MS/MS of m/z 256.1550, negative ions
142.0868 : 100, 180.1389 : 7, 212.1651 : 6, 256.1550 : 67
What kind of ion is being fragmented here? [M-H]-. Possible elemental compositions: C13H23NO4 (-1.7 ppm), C14H24FNS (+3.6 ppm). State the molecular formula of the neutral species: C13H23NO4. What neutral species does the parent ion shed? CO2 (carbon dioxide) to 212.1651. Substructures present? carboxylic acid; amide; methoxy; piperidine. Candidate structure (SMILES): COC(C)CCC(=O)N1CCCC(C)(C(=O)O)C1. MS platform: Orbitrap ID-X. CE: 20% (normalized).
